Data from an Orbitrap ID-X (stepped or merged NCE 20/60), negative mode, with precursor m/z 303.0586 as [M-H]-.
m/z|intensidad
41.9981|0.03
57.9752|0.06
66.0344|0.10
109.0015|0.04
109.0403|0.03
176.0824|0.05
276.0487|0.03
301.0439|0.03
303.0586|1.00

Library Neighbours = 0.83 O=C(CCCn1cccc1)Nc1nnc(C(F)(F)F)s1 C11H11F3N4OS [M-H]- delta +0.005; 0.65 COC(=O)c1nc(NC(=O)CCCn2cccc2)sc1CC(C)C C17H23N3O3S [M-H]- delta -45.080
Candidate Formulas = C7H12ClF3N6O2 (-1.2 ppm), C11H14F5O2P (+2.4 ppm), C18H9FN2O2 (+3.5 ppm), C18H12N2OS (-3.8 ppm), C10H10F6N2O2 (+4.0 ppm); 37 CHNOPSFCl formulas within 5 ppm
Formula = C18H12N2OS
Fragments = 276.0487 C17H10NOS-
Neutral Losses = CHN (hydrogen cyanide) to 276.0487
Groups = nitrile, benzene ring, pyridine, thiophene
Smiles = C(#N)c1c(-c2cccs2)c2c([nH]c1=O)-c1ccccc1CC2
